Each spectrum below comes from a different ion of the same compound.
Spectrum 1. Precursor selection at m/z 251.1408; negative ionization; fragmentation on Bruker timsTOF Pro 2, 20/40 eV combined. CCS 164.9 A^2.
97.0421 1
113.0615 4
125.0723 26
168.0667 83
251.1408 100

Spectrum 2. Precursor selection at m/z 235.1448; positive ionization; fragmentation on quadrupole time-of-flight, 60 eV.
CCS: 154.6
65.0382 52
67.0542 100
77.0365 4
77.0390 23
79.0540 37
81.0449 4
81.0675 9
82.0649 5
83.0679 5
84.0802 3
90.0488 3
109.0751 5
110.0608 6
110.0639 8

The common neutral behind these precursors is 252.1481 from 251.1408 as [M-H]-, 252.1481 from 235.1448 as [M+H-H2O]+.
FORMULA	C13H20N2O3
FRAGMENTS	from the [M-H]- precursor, 168.0667 C8H10NO3-; 125.0723 C6H9N2O-; 113.0615 C6H9O2-
SMILES	O=C(O)C(CNC(=O)N1CC2CC1C2)C1CCC1
